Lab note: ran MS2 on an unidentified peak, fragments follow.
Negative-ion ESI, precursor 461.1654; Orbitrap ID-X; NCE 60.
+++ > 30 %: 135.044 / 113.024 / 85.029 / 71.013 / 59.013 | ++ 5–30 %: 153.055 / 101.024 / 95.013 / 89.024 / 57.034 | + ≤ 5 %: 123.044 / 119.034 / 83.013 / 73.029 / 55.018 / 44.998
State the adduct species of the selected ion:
[M-H]-
Molecular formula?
C20H30O12
Which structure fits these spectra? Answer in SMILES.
CC1OC(OC2C(O)C(CO)OC(OCCc3ccc(O)c(O)c3)C2O)C(O)C(O)C1O
Identify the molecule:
Verbasoside
What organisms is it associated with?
Rehmannia glutinosa, Barleria strigosa, Phyla dulcis and others
